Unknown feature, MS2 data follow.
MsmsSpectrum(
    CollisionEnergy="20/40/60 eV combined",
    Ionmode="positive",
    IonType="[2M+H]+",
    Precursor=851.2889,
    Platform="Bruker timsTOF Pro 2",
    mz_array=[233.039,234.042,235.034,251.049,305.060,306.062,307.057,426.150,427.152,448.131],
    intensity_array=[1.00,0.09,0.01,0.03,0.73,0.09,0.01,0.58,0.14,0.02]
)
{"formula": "C22H23N3O4S", "smiles": "CCN(C(=O)C(C)OC(=O)c1sc2nc3n(c(=O)c2c1C)CCC3)c1ccccc1"}
